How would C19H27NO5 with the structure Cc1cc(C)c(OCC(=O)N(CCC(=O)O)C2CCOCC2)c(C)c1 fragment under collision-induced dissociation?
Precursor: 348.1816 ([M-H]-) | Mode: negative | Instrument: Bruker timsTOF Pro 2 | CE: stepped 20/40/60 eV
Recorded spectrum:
135.0816 (100, C9H11O-), 172.0982 (12, C8H14NO3-), 218.1557 (2, C14H20NO-), 276.1608 (25, C16H22NO3-), 348.1824 (11, C19H26NO5-)
